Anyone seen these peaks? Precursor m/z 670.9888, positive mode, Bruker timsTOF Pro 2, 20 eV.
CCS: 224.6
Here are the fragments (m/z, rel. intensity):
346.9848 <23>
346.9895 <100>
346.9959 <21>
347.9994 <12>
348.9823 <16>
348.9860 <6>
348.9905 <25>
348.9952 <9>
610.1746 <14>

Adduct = [2M+Na]+
Neutral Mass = 324.0005
Formula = C10H13ClN2O4S2
Precursor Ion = C20H26Cl2N4NaO8S4+
